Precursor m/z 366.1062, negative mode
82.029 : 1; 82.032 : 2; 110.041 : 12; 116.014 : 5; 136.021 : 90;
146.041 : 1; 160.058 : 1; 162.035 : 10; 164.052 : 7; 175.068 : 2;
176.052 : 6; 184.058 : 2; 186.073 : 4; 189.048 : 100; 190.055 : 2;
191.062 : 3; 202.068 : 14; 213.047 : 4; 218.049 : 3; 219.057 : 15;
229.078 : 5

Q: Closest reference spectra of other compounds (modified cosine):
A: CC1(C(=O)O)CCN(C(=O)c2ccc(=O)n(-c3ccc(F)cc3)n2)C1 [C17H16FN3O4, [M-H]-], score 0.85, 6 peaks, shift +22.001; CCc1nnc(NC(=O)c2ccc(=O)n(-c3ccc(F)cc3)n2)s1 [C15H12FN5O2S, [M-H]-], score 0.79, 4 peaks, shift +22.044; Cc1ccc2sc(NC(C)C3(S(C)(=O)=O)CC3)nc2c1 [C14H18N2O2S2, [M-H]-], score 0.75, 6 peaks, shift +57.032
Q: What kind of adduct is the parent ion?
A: [M-H]-
Q: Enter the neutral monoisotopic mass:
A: 367.1132
Q: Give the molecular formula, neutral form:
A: C20H15F2N3O2
Q: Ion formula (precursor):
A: C20H14F2N3O2-
Q: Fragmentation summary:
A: 176.052 C10H7FNO-, 164.052 C9H7FNO-
Q: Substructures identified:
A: amide, benzene ring, aryl fluoride
Q: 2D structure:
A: O=C(NC1CC1c1cccc(F)c1)c1ccc(=O)n(-c2ccc(F)cc2)n1
Q: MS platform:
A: Bruker timsTOF Pro 2
Q: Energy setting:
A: 40 eV
Q: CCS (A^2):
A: 193.0
